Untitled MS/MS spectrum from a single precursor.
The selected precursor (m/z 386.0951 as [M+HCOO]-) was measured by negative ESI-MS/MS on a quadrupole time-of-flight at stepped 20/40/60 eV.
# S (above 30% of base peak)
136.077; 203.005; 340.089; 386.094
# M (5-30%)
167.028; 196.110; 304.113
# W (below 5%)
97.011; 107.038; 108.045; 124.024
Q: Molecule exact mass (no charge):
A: 341.0965
Q: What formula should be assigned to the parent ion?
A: C16H21ClN3O4S-
Q: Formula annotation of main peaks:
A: 340.089 C15H19ClN3O2S-; 304.113 C15H18N3O2S-; 203.005 C7H8ClN2OS-; 196.110 C9H14N3O2-; 136.077 C8H10NO-
Q: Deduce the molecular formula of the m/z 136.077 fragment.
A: C8H10NO-
Q: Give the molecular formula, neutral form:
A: C15H20ClN3O2S
Q: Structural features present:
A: lactam, urea, thiophene, aryl chloride
Q: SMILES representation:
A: N(C(=O)NCCc1ccc(Cl)s1)C12CCCCC1NC(=O)C2
